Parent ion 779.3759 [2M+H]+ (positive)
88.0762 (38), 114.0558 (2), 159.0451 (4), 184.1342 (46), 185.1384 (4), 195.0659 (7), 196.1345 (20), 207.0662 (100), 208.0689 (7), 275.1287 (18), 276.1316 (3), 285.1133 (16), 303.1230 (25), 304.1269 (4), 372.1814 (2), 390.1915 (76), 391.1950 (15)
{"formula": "C21H27NO6", "fragments": "390.1915 C21H28NO6+, 303.1230 C17H19O5+, 285.1133 C17H17O4+, 275.1287 C16H19O4+, 207.0662 C11H11O4+, 196.1345 C11H18NO2+, 184.1342 C10H18NO2+, 88.0762 C4H10NO+", "smiles": "COc1c(C)c2c(c(O)c1CC=C(C)CCC(=O)N1CC(C)(O)C1)C(=O)OC2", "instrument": "Bruker timsTOF Pro 2", "collision_energy": "60 eV", "ccs": "259.6"}
